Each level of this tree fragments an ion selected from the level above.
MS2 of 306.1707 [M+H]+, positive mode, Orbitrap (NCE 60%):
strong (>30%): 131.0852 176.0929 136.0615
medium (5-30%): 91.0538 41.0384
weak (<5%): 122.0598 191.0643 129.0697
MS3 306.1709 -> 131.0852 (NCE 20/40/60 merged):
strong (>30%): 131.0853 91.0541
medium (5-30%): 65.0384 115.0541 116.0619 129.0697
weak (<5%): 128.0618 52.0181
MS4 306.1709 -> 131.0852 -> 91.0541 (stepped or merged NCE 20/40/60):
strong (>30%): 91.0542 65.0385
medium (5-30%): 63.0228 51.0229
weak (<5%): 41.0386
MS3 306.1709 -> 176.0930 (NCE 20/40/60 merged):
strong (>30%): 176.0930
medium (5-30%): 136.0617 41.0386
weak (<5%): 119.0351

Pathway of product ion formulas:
C18H20N5+ -(C8H9N5)-> C10H11+ -(C3H4)-> C7H7+
C18H20N5+ -(C10H10)-> C8H10N5+
Q: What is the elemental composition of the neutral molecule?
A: C18H19N5
Q: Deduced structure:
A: c1ccc2c(c1)CCCC2Nc1ncnc2c1ncn2C1CC1
